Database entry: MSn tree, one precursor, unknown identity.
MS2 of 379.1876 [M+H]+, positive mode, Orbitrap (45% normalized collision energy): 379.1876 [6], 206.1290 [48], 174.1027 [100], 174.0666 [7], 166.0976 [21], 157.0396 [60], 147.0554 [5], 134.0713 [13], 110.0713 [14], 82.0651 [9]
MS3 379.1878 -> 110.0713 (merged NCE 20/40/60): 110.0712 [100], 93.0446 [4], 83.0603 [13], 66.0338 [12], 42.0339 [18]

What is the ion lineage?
C20H23N6O2+ -(C15H15N3O2)-> C5H8N3+
1. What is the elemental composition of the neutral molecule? C20H22N6O2
2. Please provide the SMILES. COC1CC(CNC(=O)c2cnc3cnccc3c2)N(c2cc(C)ncn2)C1
3. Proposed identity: N-{[(2S,4S)-4-methoxy-1-(6-methylpyrimidin-4-yl)pyrrolidin-2-yl]methyl}-1,7-naphthyridine-3-carboxamide
